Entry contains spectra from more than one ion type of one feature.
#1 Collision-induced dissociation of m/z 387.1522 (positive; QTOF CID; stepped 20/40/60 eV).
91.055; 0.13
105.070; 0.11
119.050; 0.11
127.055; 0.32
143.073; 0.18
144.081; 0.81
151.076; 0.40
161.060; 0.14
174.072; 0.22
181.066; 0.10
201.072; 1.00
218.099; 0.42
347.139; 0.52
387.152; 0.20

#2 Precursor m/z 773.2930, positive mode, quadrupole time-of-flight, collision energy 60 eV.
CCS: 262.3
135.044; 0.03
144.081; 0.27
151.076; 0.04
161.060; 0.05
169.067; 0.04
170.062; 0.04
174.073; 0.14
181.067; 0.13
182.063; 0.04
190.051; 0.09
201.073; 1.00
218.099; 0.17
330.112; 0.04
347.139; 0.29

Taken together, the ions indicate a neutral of 386.1449 from 387.1522 as [M+H]+, 386.1429 from 773.2930 as [2M+H]+.
Formula: C21H20F2N2O3
Top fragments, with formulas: from the [2M+H]+ precursor, 347.139 C21H19N2O3+; 218.099 C10H14F2NO2+; 201.073 C10H11F2O2+; 174.073 C8H10F2NO+; 144.081 C10H10N+
Proposed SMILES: FC(F)Oc1ccc(CCNC(=O)Nc2cccc3ccccc23)cc1OC
